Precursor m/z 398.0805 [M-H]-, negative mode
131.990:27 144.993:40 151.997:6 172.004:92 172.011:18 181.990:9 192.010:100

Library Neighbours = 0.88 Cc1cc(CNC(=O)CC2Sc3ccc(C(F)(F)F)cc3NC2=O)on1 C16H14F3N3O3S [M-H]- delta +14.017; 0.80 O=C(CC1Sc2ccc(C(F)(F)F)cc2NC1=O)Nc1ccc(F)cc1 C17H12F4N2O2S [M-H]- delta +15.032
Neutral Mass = 399.0864
Formula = C17H16F3N3O3S
Groups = amide, lactam, thioether, benzene ring, trifluoromethyl
Smiles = Cc1noc(C)c1CNC(=O)CC1Sc2ccc(C(F)(F)F)cc2NC1=O
Instrument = Bruker timsTOF Pro 2
Collision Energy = 60 eV
Ccs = 195.4
